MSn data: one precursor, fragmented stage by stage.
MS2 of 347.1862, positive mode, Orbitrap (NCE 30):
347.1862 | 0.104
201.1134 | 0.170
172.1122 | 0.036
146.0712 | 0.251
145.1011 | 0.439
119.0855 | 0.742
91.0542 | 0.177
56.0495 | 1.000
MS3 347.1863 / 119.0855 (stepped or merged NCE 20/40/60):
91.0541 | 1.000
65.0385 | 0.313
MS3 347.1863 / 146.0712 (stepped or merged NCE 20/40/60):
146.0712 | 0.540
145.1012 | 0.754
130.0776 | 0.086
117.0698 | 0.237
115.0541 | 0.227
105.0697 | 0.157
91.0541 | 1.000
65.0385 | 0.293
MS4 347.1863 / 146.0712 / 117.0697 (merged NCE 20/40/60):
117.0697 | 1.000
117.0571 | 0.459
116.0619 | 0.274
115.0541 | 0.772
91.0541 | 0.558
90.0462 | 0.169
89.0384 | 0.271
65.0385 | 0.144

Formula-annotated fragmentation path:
C21H23N4O+, minus C12H12N4O gives C9H11+
C21H23N4O+, minus C13H15NO gives C8H8N3+
Q: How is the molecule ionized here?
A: [M+H]+
Q: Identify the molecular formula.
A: C21H22N4O
Q: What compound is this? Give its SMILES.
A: CCC(C(=O)N1CC(n2cc(-c3ccccc3)nn2)C1)c1ccccc1
